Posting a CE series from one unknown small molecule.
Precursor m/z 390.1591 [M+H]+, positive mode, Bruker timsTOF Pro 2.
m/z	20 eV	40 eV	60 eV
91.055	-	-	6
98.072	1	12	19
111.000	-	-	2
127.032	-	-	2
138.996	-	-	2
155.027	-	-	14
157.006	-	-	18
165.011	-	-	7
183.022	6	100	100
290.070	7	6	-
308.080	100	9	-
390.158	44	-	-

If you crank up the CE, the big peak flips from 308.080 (C14H15ClN3O3+) to 183.022 (C9H8ClO2+).
formula: C20H24ClN3O3
smiles: Cc1cn(C2CCCCC2)nc1NC(=O)Cc1cc(Cl)c2c(c1)OCCO2
